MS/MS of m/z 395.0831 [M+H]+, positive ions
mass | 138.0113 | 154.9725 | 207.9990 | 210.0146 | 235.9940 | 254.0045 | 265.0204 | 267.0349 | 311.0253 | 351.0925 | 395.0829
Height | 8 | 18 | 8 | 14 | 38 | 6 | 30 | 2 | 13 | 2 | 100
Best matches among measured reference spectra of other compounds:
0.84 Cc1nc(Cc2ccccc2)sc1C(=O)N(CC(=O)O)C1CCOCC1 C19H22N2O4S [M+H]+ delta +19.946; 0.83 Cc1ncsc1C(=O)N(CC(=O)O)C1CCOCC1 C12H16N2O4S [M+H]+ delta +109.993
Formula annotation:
C18H19ClN2O4S
Fragment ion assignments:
265.0204 C12H10ClN2OS+, 235.9940 C11H7ClNOS+, 210.0146 C10H9ClNS+
Assigned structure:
Cc1nc(-c2cccc(Cl)c2)sc1C(=O)N(CC(=O)O)C1CCOCC1
MS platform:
Bruker timsTOF Pro 2
CE:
stepped 20/40/60 eV
Collision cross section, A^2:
195.6
